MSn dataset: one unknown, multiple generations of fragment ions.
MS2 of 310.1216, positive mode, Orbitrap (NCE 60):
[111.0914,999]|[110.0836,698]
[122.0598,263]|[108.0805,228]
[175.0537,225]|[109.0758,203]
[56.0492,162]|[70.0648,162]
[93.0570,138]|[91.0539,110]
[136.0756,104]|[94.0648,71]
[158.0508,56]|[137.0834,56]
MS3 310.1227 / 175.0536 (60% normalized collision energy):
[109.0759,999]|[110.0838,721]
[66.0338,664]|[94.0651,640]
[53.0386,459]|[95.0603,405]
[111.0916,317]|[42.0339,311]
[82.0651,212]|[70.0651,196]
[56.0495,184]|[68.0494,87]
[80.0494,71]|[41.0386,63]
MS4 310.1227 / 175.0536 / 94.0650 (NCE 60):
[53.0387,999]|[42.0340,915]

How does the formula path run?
C14H20N3O3S+, minus C8H9NO gives C6H11N2O2S+, minus H3NO2S gives C6H8N+
{"adduct": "[M+H]+", "formula": "C14H19N3O3S", "smiles": "C(C)c1ccc(O)c(NS(=O)(=O)c2c(C)nn(C)c2C)c1"}
